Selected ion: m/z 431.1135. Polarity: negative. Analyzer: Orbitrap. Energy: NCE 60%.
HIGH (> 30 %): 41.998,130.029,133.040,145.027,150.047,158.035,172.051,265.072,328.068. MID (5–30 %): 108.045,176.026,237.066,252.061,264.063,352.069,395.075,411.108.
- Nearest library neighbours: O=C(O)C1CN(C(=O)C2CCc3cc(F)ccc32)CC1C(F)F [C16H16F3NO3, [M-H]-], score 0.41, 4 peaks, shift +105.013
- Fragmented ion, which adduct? [M-H]-
- Anyone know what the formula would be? C21H16F4N4O2
- What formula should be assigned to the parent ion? C21H15F4N4O2-
- To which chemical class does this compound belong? Benzene and substituted derivatives / Trifluoromethylbenzenes
- Write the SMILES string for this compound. CC1=C(C(=O)Nc2cc3cn[nH]c3cc2F)C(c2ccc(C(F)(F)F)cc2)CC(=O)N1
